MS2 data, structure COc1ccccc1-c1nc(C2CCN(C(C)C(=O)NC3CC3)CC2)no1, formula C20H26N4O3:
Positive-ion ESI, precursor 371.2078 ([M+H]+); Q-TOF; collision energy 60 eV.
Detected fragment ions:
minor:
79.055 [C6H7+], 108.081 [C7H10N+], 120.021
moderate:
77.039 [C6H5+], 92.026
major:
135.044
